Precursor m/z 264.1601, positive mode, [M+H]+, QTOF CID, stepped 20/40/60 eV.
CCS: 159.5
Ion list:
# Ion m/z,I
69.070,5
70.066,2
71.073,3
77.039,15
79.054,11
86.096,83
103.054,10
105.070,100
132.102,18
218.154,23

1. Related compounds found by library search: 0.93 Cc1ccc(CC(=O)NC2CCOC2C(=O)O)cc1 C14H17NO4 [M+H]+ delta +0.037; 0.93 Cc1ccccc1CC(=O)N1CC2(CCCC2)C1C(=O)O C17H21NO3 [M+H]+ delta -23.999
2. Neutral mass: 263.1521
3. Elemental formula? C15H21NO3
4. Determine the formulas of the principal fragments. 218.154 C14H20NO+, 105.070 C8H9+, 86.096 C5H12N+
5. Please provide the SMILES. Cc1ccccc1CC(=O)NC(C(=O)O)C(C)(C)C
